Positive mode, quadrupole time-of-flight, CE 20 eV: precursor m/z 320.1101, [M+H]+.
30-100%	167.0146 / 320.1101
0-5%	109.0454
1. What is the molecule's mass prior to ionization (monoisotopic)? 319.1020
2. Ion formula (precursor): C17H16F2NO3+
3. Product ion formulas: 167.0146 C8H4FO3+
4. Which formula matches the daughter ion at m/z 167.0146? C8H4FO3+
5. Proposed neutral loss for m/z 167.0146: C9H12FN
6. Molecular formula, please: C17H15F2NO3
7. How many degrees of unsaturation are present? 10
8. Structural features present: carboxylic acid; amide; benzene ring; aryl fluoride
9. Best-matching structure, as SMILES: c1c(F)cccc1CCCNC(=O)c1ccc(C(=O)O)cc1F
